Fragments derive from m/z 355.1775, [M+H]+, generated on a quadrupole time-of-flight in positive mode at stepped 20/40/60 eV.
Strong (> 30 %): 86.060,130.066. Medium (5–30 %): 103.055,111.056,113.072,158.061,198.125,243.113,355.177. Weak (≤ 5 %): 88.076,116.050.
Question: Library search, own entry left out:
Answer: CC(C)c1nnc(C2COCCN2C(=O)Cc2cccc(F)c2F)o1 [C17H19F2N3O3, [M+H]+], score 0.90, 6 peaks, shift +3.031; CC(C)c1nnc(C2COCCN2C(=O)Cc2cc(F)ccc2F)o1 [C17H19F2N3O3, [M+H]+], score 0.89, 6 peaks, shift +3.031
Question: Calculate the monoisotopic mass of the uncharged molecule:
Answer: 354.1692
Question: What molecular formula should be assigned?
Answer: C19H22N4O3
Question: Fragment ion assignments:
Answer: 198.125 C9H16N3O2+; 130.066 C9H8N+; 113.072 C5H9N2O+; 111.056 C5H7N2O+; 86.060 C4H8NO+
Question: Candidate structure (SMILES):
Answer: N1(C(=O)CCc2ccc(C#N)cc2)CCOCC1c1nnc(C(C)C)o1
